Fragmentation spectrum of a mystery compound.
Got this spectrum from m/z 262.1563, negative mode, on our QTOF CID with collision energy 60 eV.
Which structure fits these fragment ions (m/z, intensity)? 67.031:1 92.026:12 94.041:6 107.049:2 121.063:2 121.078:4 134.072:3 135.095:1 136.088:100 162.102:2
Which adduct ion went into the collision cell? [M-H]-. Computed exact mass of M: 263.1634. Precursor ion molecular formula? C14H20N3O2-. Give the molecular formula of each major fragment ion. 136.088 C7H10N3-, 134.072 C7H8N3-, 94.041 C4H4N3-, 92.026 C4H2N3-. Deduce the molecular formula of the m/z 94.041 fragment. C4H4N3-. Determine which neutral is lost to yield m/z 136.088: C7H10O2. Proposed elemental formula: C14H21N3O2. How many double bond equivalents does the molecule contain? 6. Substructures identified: carboxylic acid, aniline nitrogen, piperidine, pyrimidine. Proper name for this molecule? 2-{1-[2-(propan-2-yl)pyrimidin-4-yl]piperidin-2-yl}acetic acid. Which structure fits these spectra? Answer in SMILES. CC(C)c1nccc(N2CCCCC2CC(=O)O)n1.
